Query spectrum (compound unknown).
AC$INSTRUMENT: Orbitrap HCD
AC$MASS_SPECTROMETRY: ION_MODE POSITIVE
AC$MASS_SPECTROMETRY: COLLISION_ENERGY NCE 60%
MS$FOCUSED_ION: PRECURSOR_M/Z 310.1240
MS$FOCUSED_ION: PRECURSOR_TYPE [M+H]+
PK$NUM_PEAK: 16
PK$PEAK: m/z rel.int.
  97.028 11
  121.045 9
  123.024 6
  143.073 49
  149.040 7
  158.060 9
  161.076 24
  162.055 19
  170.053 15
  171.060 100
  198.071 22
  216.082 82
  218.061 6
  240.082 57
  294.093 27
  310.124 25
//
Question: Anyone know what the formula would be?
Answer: C19H16FNO2
Question: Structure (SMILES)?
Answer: CCc1c(O)cc(-c2ccc(F)cc2)n(-c2ccccc2)c1=O
